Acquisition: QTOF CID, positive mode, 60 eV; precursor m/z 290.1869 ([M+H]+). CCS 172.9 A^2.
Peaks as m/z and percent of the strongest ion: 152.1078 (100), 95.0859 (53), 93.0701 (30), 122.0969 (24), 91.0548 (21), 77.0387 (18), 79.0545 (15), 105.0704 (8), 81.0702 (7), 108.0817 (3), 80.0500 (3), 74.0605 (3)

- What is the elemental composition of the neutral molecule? C16H23N3O2
- Structure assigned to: 4-[(3-cyclopentyl-1,2,4-oxadiazol-5-yl)methyl]-10-oxa-4-azatricyclo[5.2.1.0,2,6]decane
- What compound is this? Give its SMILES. C1CCC(c2noc(CN3CC4C5CCC(O5)C4C3)n2)C1
